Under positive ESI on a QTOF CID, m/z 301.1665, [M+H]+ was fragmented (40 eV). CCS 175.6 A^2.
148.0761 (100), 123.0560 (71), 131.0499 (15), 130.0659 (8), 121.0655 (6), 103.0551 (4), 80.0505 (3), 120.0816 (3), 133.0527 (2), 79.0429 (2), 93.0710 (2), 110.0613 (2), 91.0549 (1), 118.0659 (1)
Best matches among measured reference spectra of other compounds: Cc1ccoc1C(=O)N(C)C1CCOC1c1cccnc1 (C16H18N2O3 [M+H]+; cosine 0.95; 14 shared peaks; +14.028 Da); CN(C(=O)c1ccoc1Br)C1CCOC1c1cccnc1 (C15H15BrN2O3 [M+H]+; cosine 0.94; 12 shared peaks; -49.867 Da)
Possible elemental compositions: C16H20N4O2 (+2.0 ppm), C12H25FO7 (+2.6 ppm), C14H25N2O3P (-3.5 ppm), C13H24ClF3N2 (+4.0 ppm), C13H26F2O3S (+7.2 ppm); 25 CHNOPSFCl formulas within 10 ppm
What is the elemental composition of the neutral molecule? C16H20N4O2
Looking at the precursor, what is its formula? C16H21N4O2+
Interpreted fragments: 148.0761 C9H10NO+; 131.0499 C9H7O+; 123.0560 C6H7N2O+
Mass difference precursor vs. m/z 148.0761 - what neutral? C7H11N3O
Elucidated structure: Cc1nn(C)cc1C(=O)N(C)C1CCOC1c1cccnc1
